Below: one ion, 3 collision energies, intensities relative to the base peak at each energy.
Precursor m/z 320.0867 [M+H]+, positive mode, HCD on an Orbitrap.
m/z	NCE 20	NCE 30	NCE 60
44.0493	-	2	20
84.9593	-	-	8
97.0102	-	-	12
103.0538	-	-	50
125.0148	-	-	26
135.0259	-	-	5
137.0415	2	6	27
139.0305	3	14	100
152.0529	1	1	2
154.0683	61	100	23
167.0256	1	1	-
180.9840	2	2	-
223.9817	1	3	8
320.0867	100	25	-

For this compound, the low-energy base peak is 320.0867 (C17H19ClNOS+) and the high-energy base peak is 139.0305 (C8H8Cl+).
FORMULA: C17H18ClNOS
SMILES: O=C(CCc1cccc(Cl)c1)N1CCC(c2ccsc2)C1
